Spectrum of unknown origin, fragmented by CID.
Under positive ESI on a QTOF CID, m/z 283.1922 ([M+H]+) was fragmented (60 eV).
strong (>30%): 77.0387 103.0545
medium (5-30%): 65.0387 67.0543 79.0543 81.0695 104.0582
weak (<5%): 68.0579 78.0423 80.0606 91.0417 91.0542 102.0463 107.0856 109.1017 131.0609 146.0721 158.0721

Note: [M+H]+ assumed; M = 283.1922 - 1.0073 = 282.1849 Da.
10 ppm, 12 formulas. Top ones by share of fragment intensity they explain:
C17H22N4 +1.7 ppm, 94%
C14H23FN4O -2.4 ppm, 91%
C7H20F2N10 +3.1 ppm, 63%
We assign C17H22N4, which fits the MS/MS peaks best (+1.7 ppm; RDBE = 9).
With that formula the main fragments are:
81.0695 C6H9+, loss of C11H14N4
79.0543 C6H7+, loss of C11H16N4
77.0387 C6H5+, loss of C11H18N4; phenyl
67.0543 C5H7+, loss of C12H16N4
65.0387 C5H5+, loss of C12H18N4
Annotation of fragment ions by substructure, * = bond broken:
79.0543 *c1ccccc1
77.0387 *c1ccccc1
Taken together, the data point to c1ccc(-n2cnc(CNC3CCC4(CC3)CC4)n2)cc1 (C17H22N4).
